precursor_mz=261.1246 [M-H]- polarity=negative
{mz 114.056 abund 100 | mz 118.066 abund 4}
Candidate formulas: C14H18N2O3 (+0.5 ppm), C7H15FN8O2 (+6.4 ppm), C12H17F3N2O (+9.8 ppm); 14 CHNOPSFCl formulas within 10 ppm
Empirical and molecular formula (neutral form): C14H18N2O3
What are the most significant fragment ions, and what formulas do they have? 118.066 C8H8N-, 114.056 C5H8NO2-
Canonical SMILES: CC(CC(=O)N1CCCC1C(=O)O)c1ccncc1
Instrument: Bruker timsTOF Pro 2
CE: 40 eV
CCS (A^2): 163.2
